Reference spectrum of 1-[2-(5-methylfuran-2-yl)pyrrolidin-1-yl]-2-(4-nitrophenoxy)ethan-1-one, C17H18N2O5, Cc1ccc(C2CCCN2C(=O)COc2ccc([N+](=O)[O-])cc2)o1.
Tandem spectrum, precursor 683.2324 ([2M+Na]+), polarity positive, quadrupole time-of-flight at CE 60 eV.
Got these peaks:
# major [>30%]
221.093 249.086
# moderate [5-30%]
95.049 117.069 152.035 341.017
CCS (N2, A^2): 236.8
